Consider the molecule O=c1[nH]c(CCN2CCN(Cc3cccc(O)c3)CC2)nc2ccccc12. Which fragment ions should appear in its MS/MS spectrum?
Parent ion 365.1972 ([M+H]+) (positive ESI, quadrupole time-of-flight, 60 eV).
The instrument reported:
strong (>30%): 107.050
medium (5-30%): 77.039 98.085 162.092
weak (<5%): 79.055 148.076 205.134
Ion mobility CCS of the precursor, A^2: 193.7
